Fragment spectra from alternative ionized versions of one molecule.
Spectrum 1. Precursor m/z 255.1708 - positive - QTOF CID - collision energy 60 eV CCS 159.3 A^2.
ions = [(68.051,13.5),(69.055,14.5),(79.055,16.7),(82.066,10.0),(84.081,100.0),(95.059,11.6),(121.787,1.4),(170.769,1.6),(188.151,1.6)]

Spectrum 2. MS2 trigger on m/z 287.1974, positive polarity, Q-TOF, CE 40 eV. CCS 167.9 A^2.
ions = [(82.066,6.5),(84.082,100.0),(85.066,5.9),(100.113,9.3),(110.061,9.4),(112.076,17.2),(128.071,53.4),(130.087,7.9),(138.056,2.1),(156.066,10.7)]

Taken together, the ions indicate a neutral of 286.1897 from 255.1708 as [M+H-CH3OH]+, 286.1901 from 287.1974 as [M+H]+.
{"formula": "C14H26N2O4", "fragments": "from the [M+H-CH3OH]+ precursor, 95.059 C5H7N2+, 84.081 C5H10N+, 79.055 C6H7+, 69.055 C4H7N+, 68.051 C4H6N+", "smiles": "CCC(CC)(CNC(=O)N1CCC(C)(C(=O)O)C1)OC", "name": "1-[(2-ethyl-2-methoxybutyl)carbamoyl]-3-methylpyrrolidine-3-carboxylic acid"}
